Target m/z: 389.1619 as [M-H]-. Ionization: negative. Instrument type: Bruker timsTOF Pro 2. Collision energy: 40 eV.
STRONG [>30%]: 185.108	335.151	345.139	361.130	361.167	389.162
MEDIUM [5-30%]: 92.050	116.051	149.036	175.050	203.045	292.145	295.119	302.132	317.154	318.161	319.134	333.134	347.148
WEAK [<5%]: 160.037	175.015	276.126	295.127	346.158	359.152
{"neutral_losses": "CO (carbon monoxide) to 361.167", "formula": "C22H22N4O3", "smiles": "CC1Oc2ccc(NC(=O)c3cc(C(C)C)n(-c4ccccc4)n3)cc2NC1=O"}
